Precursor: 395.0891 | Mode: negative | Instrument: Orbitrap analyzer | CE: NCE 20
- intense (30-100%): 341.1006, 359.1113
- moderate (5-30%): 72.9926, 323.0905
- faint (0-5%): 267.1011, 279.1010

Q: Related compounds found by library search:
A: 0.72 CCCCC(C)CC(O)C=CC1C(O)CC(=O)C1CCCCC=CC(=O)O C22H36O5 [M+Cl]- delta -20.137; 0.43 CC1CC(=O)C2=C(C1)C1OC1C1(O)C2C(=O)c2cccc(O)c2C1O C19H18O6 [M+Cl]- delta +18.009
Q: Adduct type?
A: [M+Cl]-
Q: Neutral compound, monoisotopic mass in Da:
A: 360.1209
Q: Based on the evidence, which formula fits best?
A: C19H20O7
Q: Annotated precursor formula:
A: C19H20ClO7-
Q: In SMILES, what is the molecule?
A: CC1CC(=O)C2C(O)(C1)CC(O)C13OC21C(=O)c1cccc(O)c1C3O
